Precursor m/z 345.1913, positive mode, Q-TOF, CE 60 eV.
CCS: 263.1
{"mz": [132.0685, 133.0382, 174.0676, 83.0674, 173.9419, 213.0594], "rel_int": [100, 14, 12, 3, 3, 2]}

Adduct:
[M+H]+
Molecule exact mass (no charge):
344.1848
Proposed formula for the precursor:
C18H25N4O3+
Which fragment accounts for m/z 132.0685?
C8H8N2+
Predicted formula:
C18H24N4O3
RDB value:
9
Can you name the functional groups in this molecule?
urea; pyridine; imidazole
Structure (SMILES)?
O=C(NCc1ccn2ccnc2c1)N1CCOCC2(CCOCC2)C1
